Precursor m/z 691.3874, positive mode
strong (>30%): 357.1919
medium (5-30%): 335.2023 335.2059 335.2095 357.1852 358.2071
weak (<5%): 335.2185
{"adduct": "[2M+Na]+", "neutral_mass": "334.2005", "formula": "C17H26N4O3", "rdbe": "7", "instrument": "Bruker timsTOF Pro 2", "collision_energy": "20 eV"}
